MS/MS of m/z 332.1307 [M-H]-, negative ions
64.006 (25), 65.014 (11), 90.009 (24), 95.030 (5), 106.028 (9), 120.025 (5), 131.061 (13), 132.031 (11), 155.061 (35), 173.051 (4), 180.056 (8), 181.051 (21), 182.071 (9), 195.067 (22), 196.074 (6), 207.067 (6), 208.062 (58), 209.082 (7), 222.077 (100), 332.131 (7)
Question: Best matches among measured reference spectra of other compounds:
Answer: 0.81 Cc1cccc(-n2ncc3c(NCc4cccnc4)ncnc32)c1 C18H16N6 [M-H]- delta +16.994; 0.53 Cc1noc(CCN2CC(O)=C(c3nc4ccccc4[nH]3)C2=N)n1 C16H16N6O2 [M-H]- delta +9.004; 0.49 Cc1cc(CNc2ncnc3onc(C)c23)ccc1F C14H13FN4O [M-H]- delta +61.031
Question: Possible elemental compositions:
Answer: C8H18F3N7O4 (+2.2 ppm), C19H16FN5 (-3.0 ppm), C13H24ClN5OS (-3.1 ppm), C13H20F5NO3 (+4.9 ppm); 23 CHNOPSFCl formulas within 5 ppm
Question: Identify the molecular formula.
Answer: C19H16FN5
Question: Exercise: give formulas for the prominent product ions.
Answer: 222.077 C12H8N5-, 209.082 C12H9N4-, 208.062 C11H6N5-, 207.067 C12H7N4-, 196.074 C11H8N4-, 195.067 C11H7N4-, 180.056 C11H6N3-, 132.031 C5H2N5-
Question: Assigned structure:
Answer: Cc1ccccc1-n1ncc2c(NCc3ccc(F)cc3)ncnc21
Question: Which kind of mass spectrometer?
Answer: Orbitrap ID-X
Question: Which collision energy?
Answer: NCE 60
